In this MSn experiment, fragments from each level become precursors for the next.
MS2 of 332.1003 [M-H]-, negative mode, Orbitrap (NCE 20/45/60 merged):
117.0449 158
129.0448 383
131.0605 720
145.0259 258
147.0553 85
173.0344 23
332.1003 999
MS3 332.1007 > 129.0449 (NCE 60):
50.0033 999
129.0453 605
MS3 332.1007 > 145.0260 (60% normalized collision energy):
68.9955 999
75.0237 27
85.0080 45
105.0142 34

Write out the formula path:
C17H13F3N3O- -(C9H8F3NO)-> C8H5N2-
C17H13F3N3O- -(C10H9N3O)-> C7H4F3-
Q: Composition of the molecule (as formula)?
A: C17H14F3N3O
Q: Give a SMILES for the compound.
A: O=C(Cc1c[nH]c2ncccc12)NCc1ccc(C(F)(F)F)cc1
Q: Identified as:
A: 2-{1H-PYRROLO[2,3-B]PYRIDIN-3-YL}-N-{[4-(TRIFLUOROMETHYL)PHENYL]METHYL}ACETAMIDE
